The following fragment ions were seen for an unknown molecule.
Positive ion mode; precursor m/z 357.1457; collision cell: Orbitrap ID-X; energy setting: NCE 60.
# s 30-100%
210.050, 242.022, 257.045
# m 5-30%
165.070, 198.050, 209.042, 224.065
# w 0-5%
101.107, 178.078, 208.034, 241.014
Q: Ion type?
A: [M+H]+
Q: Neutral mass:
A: 356.1381
Q: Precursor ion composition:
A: C20H25N2S2+
Q: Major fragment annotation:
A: 257.045 C15H13S2+, 242.022 C14H10S2+, 224.065 C15H12S+, 210.050 C14H10S+, 209.042 C14H9S+, 198.050 C13H10S+, 101.107 C5H13N2+
Q: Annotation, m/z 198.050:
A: C13H10S+
Q: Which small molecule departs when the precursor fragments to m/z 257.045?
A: C5H12N2
Q: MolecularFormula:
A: C20H24N2S2
Q: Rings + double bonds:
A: 10
Q: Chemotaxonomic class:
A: Dibenzothiepins
Q: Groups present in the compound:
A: tertiary amine, thioether, benzene ring, piperazine
Q: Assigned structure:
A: CSc1ccc2c(c1)C(N1CCN(C)CC1)Cc1ccccc1S2
Q: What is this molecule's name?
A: methiothepin
